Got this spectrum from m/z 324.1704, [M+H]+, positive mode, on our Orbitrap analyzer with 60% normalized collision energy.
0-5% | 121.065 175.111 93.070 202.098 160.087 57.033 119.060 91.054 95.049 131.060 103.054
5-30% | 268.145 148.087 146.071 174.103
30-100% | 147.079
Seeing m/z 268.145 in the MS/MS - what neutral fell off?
C3H4O
What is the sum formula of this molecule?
C19H21N3O2
What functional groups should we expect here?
benzene ring; imidazole
Molecular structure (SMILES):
CCC(=O)N=c1n(C)c2ccccc2n1CCOc1ccccc1
